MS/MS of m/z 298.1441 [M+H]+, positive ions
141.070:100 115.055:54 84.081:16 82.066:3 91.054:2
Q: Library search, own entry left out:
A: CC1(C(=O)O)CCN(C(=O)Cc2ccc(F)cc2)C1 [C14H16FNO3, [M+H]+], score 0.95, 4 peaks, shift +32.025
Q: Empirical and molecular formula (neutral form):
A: C18H19NO3
Q: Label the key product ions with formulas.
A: 141.070 C11H9+; 84.081 C5H10N+
Q: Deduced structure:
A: CC1(C(=O)O)CCN(C(=O)Cc2cccc3ccccc23)C1
Q: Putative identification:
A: 3-methyl-1-[2-(naphthalen-1-yl)acetyl]pyrrolidine-3-carboxylic acid
Q: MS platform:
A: Bruker timsTOF Pro 2
Q: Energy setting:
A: 60 eV
Q: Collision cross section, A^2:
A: 242.7
